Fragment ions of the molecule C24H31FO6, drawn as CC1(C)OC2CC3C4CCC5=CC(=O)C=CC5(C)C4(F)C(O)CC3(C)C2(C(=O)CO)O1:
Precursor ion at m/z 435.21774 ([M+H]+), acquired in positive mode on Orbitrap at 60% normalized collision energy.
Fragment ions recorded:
MZ         int %
59.04884   30
91.05379   34
93.06953   35
105.06947  51
121.06440  96
145.06447  44
147.08000  100
159.07999  67
171.08014  88
173.09576  32
209.09544  32
213.12714  51
